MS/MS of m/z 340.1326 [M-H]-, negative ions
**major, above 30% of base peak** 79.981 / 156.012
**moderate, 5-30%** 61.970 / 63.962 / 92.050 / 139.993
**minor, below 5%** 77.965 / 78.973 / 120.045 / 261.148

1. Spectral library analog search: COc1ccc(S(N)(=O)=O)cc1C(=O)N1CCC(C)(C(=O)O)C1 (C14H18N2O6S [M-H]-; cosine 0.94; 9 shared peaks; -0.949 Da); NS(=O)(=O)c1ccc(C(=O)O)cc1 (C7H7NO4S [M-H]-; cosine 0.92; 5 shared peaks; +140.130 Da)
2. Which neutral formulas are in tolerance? C10H21ClF5N5 (-2.0 ppm), C15H26ClF2NOS (+2.1 ppm), C18H20ClN5 (-2.5 ppm), C15H23N3O4S (-3.1 ppm), C13H22F3N3O2S (+4.1 ppm); 28 CHNOPSFCl formulas within 5 ppm
3. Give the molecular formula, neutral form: C15H23N3O4S
4. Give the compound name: Levosulpiride
5. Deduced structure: CCN1CCCC1CNC(=O)c1cc(S(N)(=O)=O)ccc1OC
6. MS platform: Orbitrap ID-X
7. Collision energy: 60% (normalized)
